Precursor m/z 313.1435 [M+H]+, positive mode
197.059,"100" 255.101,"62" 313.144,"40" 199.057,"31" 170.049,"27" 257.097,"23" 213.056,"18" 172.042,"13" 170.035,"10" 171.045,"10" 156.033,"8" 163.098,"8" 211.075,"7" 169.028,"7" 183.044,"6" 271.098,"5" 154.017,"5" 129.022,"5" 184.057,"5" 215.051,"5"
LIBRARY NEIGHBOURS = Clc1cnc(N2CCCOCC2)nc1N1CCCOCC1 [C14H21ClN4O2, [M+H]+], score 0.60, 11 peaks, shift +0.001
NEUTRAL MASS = 312.1353
CANDIDATE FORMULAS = C14H21ClN4O2 (+2.9 ppm), C20H21FS (+4.6 ppm), C10H19F3N6S (+5.8 ppm); 40 CHNOPSFCl formulas within 10 ppm
FORMULA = C14H21ClN4O2
RDBE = 6
SMILES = CC1COCCN1c1ncc(Cl)c(N2CCOCC2C)n1
INSTRUMENT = Bruker timsTOF Pro 2
COLLISION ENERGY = 40 eV
CCS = 173.3
